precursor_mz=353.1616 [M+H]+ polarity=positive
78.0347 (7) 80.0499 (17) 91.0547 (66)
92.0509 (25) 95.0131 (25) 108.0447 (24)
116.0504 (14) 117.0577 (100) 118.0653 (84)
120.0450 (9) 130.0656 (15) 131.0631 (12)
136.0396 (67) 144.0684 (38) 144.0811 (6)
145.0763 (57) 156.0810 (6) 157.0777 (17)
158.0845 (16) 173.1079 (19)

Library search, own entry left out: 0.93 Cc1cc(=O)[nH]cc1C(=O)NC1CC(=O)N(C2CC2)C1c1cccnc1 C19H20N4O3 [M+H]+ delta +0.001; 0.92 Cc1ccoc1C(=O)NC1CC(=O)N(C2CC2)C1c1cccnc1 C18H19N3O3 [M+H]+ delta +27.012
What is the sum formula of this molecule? C19H20N4O3
What's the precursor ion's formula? C19H21N4O3+
What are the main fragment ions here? 173.1079 C11H13N2+; 145.0763 C9H9N2+; 144.0684 C9H8N2+; 136.0396 C7H6NO2+; 118.0653 C8H8N+; 117.0577 C8H7N+; 108.0447 C6H6NO+; 92.0509 C6H6N+
Detected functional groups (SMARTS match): amide, lactam, pyridine
Propose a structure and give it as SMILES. Cn1cc(C(=O)NC2CC(=O)N(C3CC3)C2c2cccnc2)ccc1=O
MS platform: Bruker timsTOF Pro 2
Collision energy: 60 eV
Collision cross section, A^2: 196.6
